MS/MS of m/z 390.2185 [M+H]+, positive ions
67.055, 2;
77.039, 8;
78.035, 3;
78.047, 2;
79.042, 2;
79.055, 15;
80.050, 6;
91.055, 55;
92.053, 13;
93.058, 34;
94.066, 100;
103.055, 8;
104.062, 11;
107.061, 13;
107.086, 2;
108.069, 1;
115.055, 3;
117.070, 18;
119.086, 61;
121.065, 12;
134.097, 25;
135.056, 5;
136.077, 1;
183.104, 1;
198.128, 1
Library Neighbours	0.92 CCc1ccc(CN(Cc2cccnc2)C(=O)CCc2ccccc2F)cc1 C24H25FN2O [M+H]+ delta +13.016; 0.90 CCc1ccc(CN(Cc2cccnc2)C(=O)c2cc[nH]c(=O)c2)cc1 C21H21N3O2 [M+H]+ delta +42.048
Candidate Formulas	C19H30F3N3S (-0.1 ppm), C21H28FN3O3 (-0.6 ppm), C24H27N3O2 (+2.3 ppm), C14H25F2N9O2 (+3.3 ppm), C14H31N9S2 (-8.1 ppm); 62 CHNOPSFCl formulas within 10 ppm
Formula	C24H27N3O2
Fragments	119.086 C9H11+, 94.066 C6H8N+, 91.055 C7H7+
Diagnostic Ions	91.055 = benzyl/tropylium; 77.039 = phenyl
Name	3-[(4-ethylphenyl)methyl]-1-[(3-methoxyphenyl)methyl]-3-[(pyridin-3-yl)methyl]urea
Smiles	CCc1ccc(CN(Cc2cccnc2)C(=O)NCc2cccc(OC)c2)cc1
Instrument	Bruker timsTOF Pro 2
Collision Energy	60 eV
Ccs	188.0
